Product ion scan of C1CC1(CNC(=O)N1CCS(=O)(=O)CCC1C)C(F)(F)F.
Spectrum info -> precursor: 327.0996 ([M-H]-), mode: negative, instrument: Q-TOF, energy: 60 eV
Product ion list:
63.9632 ... 100,
82.0668 ... 6,
90.9859 ... 24,
98.0969 ... 7
Collision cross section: 167.2
